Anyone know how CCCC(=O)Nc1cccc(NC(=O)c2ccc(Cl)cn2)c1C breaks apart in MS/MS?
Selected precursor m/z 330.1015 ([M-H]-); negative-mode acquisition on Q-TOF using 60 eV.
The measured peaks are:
119.0616, 3% C7H7N2-
131.0375, 10%
146.0476, 8%
147.0568, 100% C8H7N2O-
217.0988, 2% C12H13N2O2-
241.0418, 3%
242.0489, 6% C13H9ClN3-
Collision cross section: 185.0
